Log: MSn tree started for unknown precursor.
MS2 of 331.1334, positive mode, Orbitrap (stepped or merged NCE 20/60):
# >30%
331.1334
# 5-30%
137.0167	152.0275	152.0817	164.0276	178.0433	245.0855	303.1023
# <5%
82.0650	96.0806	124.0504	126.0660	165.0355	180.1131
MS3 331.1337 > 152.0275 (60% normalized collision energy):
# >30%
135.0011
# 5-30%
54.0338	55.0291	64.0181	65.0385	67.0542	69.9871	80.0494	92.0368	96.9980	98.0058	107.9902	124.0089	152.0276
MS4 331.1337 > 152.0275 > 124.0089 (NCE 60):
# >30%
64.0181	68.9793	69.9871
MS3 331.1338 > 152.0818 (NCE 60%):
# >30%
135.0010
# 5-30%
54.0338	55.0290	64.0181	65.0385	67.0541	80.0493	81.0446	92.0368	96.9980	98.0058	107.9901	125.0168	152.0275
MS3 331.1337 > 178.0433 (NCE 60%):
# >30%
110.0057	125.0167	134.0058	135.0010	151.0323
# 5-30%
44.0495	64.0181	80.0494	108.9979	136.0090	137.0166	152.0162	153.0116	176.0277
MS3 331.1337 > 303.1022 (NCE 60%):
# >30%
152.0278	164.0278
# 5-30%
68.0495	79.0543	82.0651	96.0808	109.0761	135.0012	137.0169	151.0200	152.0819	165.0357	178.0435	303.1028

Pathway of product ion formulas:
C15H19N6OS+ -(C9H13N3O)-> C6H6N3S+ -(CH2N)-> C5H4N2S+
C15H19N6OS+ -(C8H9N3S)-> C7H10N3O+
C15H19N6OS+ -(C7H11N3O)-> C8H8N3S+
C15H19N6OS+ -(C2H4)-> C13H15N6OS+
1. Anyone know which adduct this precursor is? [M+H]+
2. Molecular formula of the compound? C15H18N6OS
3. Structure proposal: CCn1c(C2CCN(c3ncnc4ccsc34)CC2)n[nH]c1=O
